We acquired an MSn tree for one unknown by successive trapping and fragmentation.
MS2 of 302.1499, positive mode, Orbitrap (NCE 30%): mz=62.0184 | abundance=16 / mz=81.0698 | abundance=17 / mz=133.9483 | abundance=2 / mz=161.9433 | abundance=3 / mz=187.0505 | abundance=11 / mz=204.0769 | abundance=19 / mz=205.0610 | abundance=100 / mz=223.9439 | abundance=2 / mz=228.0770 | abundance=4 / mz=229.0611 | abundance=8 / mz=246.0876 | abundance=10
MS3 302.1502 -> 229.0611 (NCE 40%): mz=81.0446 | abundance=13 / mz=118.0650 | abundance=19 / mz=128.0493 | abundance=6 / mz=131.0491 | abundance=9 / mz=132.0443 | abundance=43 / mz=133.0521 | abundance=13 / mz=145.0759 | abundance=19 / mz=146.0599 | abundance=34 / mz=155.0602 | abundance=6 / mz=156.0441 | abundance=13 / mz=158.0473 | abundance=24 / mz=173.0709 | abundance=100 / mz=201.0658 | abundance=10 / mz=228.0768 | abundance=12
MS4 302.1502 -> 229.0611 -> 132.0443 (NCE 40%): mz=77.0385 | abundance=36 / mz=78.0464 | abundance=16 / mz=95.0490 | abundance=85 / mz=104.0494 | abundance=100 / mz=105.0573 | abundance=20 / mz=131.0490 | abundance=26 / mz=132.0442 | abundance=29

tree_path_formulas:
C16H20N3O3+ -(C4H11N)-> C12H9N2O3+
So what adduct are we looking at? [M+H]+
Neutral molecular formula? C16H19N3O3
Any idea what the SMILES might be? CC1(C)CC(NC(=O)c2cc(-c3ccccc3O)n[nH]2)CO1
